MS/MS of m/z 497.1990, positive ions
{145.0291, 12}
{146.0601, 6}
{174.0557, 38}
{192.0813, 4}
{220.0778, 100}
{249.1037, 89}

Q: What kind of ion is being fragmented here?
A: [2M+H]+
Q: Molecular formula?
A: C13H13FN2O2
Q: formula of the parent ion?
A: C26H27F2N4O4+
Q: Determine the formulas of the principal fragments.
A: 249.1037 C13H14FN2O2+; 146.0601 C9H8NO+
Q: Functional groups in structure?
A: amide, lactam, benzene ring
Q: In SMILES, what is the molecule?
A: O=C1NCC(C(=O)N2CC(F)C2)c2ccccc21
Q: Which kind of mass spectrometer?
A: Bruker timsTOF Pro 2
Q: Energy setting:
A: stepped 20/40/60 eV
Q: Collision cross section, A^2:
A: 210.8
